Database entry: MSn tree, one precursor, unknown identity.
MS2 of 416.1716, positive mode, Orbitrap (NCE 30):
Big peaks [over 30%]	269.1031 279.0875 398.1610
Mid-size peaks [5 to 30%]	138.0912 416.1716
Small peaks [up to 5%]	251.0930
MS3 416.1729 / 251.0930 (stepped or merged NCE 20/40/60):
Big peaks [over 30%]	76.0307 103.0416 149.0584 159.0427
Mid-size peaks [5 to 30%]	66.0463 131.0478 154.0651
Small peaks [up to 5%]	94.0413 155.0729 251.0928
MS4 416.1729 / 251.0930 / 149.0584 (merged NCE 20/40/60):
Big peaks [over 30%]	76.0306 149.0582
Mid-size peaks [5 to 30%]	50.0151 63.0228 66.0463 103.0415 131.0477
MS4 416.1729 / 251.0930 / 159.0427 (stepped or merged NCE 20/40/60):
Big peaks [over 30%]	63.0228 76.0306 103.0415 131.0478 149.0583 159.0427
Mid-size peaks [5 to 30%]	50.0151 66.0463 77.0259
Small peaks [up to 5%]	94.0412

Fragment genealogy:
C23H22N5O3+, minus C9H11NO2 gives C14H11N4O+, minus C6H6N gives C8H5N3O+
ADDUCT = [M+H]+
FORMULA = C23H21N5O3
SMILES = CCOc1ccc(NC(=O)Cc2nnc3ccc(C(=O)Nc4ccccc4)cn23)cc1
NAME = 3-{[(4-ETHOXYPHENYL)CARBAMOYL]METHYL}-N-PHENYL-[1,2,4]TRIAZOLO[4,3-A]PYRIDINE-6-CARBOXAMIDE
